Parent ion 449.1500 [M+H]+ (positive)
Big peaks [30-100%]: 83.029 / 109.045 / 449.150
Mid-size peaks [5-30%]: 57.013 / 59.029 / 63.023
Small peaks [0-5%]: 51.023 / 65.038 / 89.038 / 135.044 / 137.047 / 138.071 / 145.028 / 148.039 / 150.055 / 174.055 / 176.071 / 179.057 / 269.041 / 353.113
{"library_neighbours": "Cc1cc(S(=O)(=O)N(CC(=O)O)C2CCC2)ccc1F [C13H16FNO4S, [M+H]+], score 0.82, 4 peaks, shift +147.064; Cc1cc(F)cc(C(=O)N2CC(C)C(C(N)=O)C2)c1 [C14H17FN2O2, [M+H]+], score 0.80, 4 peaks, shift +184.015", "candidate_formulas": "C25H21FN2O5 (-1.6 ppm), C14H23ClFN10O2P (+2.6 ppm), C15H31Cl2FN6S2 (+3.2 ppm); 134 CHNOPSFCl formulas within 5 ppm", "formula": "C25H21FN2O5", "fragments": "353.113 C19H17N2O5+; 176.071 C10H10NO2+; 150.055 C8H8NO2+; 135.044 C8H7O2+; 109.045 C7H6F+; 89.038 C7H5+; 63.023 C5H3+", "smiles": "O=C(COc1cccc2c1CCN(Cc1ccc(F)cc1)C2=O)Nc1ccc2c(c1)OCO2", "instrument": "Orbitrap ID-X, MSn scans merged into one pseudo-MS2", "collision_energy": "merged NCE 20/40/45/60"}
